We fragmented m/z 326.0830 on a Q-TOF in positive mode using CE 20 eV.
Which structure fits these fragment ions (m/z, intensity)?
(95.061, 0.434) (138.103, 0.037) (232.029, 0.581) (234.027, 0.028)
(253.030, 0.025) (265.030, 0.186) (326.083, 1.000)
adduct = [M+H]+
formula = C15H17Cl2N3O
name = 2-(3,4-dichlorophenyl)-4-[(4-methyl-1H-pyrazol-3-yl)methyl]morpholine
smiles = Cc1c[nH]nc1CN1CCOC(c2ccc(Cl)c(Cl)c2)C1
